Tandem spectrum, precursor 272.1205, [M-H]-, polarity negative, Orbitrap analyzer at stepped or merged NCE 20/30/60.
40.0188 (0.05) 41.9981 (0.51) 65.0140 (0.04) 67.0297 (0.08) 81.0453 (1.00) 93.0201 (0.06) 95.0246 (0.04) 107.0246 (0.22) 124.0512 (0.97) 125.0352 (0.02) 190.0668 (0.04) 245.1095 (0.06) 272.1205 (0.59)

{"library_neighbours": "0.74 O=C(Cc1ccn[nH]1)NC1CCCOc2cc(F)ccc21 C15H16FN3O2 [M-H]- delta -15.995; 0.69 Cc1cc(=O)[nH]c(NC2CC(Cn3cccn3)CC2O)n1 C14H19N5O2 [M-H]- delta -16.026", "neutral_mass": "273.1277", "candidate_formulas": "C15H16FN3O (+0.1 ppm), C7H18ClF2N7 (-0.9 ppm), C7H20FN5O3S (+2.5 ppm), C12H17F2N3O2 (-4.1 ppm), C10H16F5N3 (+4.9 ppm); 7 CHNOPSFCl formulas within 5 ppm", "formula": "C15H16FN3O", "smiles": "CC1(c2ccc(F)cc2)CC1NC(=O)Cc1ccn[nH]1"}
